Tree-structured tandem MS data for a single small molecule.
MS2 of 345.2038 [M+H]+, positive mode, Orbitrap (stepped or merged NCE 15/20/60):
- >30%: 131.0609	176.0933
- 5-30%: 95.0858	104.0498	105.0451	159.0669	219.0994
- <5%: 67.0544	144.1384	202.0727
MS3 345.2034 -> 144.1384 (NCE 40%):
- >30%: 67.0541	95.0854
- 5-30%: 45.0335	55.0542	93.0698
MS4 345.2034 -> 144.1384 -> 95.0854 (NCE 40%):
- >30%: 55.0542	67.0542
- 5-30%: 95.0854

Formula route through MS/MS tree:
C17H25N6O2+ -(C9H7N5O)-> C8H18NO+ -(CH7NO)-> C7H11+
formula: C17H24N6O2
smiles: COCCC1(NC(=O)NCc2nc(-c3ccccn3)n[nH]2)CCCC1
